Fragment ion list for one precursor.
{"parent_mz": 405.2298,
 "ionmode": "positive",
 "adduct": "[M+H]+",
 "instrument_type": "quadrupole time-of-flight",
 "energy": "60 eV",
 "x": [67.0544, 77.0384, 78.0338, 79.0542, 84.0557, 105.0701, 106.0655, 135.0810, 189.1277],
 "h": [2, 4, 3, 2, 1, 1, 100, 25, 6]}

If [M+H]+ is correct, the neutral compound is 405.2298 - 1.0073 = 404.2225 Da.
80 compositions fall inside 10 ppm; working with C24H28N4O2 (+3.2 ppm; RDBE 13).
Main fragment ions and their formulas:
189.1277 C13H17O+, loss of C11H12N4O
135.0810 C9H11O+, loss of C15H18N4O
106.0655 C7H8N+, loss of C17H21N3O2
77.0384 C6H5+, loss of C18H24N4O2; phenyl
Cleaved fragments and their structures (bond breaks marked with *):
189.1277 *C1(c2ccc(C)c(OC)c2)CCCC1
106.0655 *CCc1ccncc1
Taken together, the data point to 1-(3-methoxy-4-methylphenyl)-N-{1-[2-(pyridin-4-yl)ethyl]-1H-pyrazol-3-yl}cyclopentane-1-carboxamide (C24H28N4O2; COc1cc(C2(C(=O)Nc3ccn(CCc4ccncc4)n3)CCCC2)ccc1C).
